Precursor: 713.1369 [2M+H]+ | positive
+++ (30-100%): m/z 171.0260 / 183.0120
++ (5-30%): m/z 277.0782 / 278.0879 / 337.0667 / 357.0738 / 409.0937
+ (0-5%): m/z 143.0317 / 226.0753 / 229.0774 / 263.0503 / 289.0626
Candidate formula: C15H14F2N2O4S
Annotated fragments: 277.0782 C14H11F2N2O2+, 229.0774 C13H10FN2O+
Top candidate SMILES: CS(=O)(=O)Nc1ccc(NC(=O)c2cccc(OC(F)F)c2)cc1
Which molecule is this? 3-(difluoromethoxy)-N-(4-methanesulfonamidophenyl)benzamide
Instrument: Bruker timsTOF Pro 2
Energy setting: 60 eV
CCS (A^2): 247.2
